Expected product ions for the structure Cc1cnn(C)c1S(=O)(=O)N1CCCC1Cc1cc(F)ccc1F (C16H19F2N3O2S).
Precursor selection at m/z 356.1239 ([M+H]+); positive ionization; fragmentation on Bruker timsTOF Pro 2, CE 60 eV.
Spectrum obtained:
tall (30-100%) at m/z 127.036.
medium (5-30%) at m/z 97.076,95.061,133.045,101.020,153.051,107.029.
short (0-5%) at m/z 81.045.
